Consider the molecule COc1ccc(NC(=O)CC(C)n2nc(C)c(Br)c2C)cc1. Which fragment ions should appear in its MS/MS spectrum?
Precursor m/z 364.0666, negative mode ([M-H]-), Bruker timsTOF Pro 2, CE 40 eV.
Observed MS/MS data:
**BIG PEAKS, > 30 %** 172.972 [C5H6BrN2-]
**MID-SIZE PEAKS, 5–30 %** 78.919 [Br-] 134.026 [C7H4NO2-]
